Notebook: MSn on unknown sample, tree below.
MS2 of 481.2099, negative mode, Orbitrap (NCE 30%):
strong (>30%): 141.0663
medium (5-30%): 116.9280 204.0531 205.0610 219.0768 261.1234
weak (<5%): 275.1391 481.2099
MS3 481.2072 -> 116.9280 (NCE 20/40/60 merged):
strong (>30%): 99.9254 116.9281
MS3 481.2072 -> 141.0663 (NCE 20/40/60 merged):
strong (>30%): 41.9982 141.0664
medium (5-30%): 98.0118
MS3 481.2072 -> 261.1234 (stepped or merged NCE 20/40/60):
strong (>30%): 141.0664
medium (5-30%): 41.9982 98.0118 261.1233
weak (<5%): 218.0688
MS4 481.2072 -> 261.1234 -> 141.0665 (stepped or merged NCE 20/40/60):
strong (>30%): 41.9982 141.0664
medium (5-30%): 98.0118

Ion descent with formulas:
C25H29N4O6- -(C19H20N2O4)-> C6H9N2O2-
C25H29N4O6- -(C11H12N2O3)-> C14H17N2O3- -(C8H8O)-> C6H9N2O2-
What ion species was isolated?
[M-H]-
From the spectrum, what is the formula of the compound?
C25H30N4O6
Inferred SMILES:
COc1cc2ncn(CC(=O)NC(C(=O)NCCc3ccc(O)cc3)C(C)C)c(=O)c2cc1OC
